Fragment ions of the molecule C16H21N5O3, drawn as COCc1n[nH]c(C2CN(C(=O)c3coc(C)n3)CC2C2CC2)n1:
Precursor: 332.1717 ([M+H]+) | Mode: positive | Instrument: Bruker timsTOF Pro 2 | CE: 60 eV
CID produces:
mz: 77.0388, int: 4 [C6H5+]
mz: 80.0495, int: 4 [C5H6N+]
mz: 82.0289, int: 23 [C4H4NO+]
mz: 91.0546, int: 6 [C7H7+]
mz: 93.0581, int: 3 [C6H7N+]
mz: 110.0242, int: 100 [C5H4NO2+]
mz: 118.0656, int: 4 [C8H8N+]
mz: 119.0606, int: 3 [C7H7N2+]
mz: 130.0655, int: 5
mz: 133.0762, int: 5 [C8H9N2+]
mz: 147.0792, int: 3
mz: 162.1030, int: 3 [C9H12N3+]
